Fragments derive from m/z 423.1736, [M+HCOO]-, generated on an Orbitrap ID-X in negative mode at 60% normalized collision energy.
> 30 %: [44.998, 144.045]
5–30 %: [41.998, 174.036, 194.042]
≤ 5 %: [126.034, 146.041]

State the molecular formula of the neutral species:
C20H24F2N2O3
Structural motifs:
amide, alcohol, benzene ring, pyridine
Proposed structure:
CC(C)(O)C1CCC(NC(=O)c2cnc3cc(OC(F)F)ccc3c2)CC1
Proper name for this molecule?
HPGDS inhibitor 2
